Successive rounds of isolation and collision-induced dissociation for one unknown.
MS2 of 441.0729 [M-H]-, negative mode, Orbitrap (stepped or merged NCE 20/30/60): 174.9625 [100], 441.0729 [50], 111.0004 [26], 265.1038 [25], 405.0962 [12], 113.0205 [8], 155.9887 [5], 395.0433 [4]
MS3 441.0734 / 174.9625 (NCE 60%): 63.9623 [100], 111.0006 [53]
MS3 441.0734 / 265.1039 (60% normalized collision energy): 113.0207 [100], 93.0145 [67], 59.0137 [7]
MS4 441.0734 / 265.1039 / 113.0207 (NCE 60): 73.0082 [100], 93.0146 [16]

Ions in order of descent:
C21H20ClF2O4S-, minus C15H16F2O2 gives C6H4ClO2S-
What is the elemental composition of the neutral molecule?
C21H21ClF2O4S
What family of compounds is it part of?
Fatty acids and conjugates
Annotated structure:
O=C(O)CCC1CCC(c2cc(F)ccc2F)(S(=O)(=O)c2ccc(Cl)cc2)CC1
